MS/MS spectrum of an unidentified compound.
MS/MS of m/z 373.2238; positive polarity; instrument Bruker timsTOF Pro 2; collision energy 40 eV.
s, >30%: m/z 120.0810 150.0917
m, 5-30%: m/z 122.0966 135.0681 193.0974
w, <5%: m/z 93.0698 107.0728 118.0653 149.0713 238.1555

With [M+H]+ as the ion type, we get M = 373.2238 - 1.0073 = 372.2165.
49 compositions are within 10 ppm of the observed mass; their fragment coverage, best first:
C13H28N10OS -0.8 ppm, 100%
C20H28N4O3 +1.0 ppm, 100%
C17H29FN4O4 -2.0 ppm, 100%
C15H29ClN8O +3.3 ppm, 100%
Parsimony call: C20H28N4O3 (+1.0 ppm, RDBE 9) beats C13H28N10OS, which covers the fragments equally but needs more heteroatom kinds.
Fragment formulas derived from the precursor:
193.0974 C10H13N2O2+, loss of C10H16N2O
150.0917 C9H12NO+, loss of C11H17N3O2
122.0966 C8H12N+, loss of C12H17N3O3
120.0810 C8H10N+, loss of C12H19N3O3
118.0653 C8H8N+, loss of C12H21N3O3
Cleavage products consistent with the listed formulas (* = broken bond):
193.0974 *C(=O)c1nn(C)c2c1CC(C)OC2C
150.0917 *Cc1c(C)cc(C)nc1OC
122.0966 *Cc1c(C)cc(C)nc1*
120.0810 *Cc1c(C)cc(C)nc1*
Formula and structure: C20H28N4O3; COc1nc(C)cc(C)c1CN(C)C(=O)c1nn(C)c2c1CC(C)OC2C
